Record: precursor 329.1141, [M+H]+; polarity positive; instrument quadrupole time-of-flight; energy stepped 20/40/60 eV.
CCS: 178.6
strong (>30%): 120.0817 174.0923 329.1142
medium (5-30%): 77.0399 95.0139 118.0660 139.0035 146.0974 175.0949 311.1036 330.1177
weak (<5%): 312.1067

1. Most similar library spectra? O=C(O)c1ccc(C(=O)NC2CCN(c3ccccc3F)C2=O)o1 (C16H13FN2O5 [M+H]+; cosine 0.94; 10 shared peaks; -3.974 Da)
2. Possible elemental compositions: C17H16N2O5 (+2.7 ppm), C16H21ClO5 (-2.8 ppm), C13H20F3O4P (+5.2 ppm); 67 CHNOPSFCl formulas within 10 ppm
3. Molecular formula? C17H16N2O5
4. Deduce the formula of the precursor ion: C17H17N2O5+
5. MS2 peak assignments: 174.0923 C11H12NO+, 139.0035 C6H3O4+, 120.0817 C8H10N+
6. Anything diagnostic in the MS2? 77.0399 = phenyl
7. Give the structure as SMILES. CC1CC(NC(=O)c2ccc(C(=O)O)o2)C(=O)N1c1ccccc1
